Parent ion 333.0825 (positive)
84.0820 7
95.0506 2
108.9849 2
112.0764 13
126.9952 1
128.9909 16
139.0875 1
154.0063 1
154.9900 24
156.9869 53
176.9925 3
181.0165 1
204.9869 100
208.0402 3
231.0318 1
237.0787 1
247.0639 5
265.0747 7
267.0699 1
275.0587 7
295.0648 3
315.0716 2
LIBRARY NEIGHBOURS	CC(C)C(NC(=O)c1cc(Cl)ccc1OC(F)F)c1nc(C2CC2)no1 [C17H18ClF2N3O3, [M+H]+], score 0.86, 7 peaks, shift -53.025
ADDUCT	[M+H]+
FORMULA	C14H15ClF2N2O3
PRECURSOR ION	C14H16ClF2N2O3+
FRAGMENTS	204.9869 C8H4ClF2O2+, 154.9900 C7H4ClO2+, 112.0764 C6H10NO+
SMILES	C1(CNC(=O)c2cc(Cl)ccc2OC(F)F)CCCC(=O)N1
NAME	5-chloro-2-(difluoromethoxy)-N-{[(2R)-6-oxopiperidin-2-yl]methyl}benzamide
INSTRUMENT	Bruker timsTOF Pro 2
COLLISION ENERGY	40 eV
CCS	174.9
